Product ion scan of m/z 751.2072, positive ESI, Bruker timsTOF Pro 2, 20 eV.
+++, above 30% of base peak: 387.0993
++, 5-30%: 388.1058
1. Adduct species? [2M+Na]+
2. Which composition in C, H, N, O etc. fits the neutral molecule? C17H20N2O5S
